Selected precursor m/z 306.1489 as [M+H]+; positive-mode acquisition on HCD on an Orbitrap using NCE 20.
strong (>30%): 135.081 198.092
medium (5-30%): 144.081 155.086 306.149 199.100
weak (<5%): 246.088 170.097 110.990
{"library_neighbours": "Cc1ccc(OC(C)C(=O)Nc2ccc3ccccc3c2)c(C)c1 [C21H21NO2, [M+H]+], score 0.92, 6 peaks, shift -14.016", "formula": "C20H19NO2", "fragments": "199.100 C13H13NO+, 198.092 C13H12NO+, 170.097 C12H12N+, 144.081 C10H10N+, 135.081 C9H11O+", "rdbe": "12", "name": "2-(4-methylphenoxy)-N-(1-naphthyl)propanamide", "smiles": "Cc1ccc(OC(C)C(=O)Nc2cccc3ccccc23)cc1"}
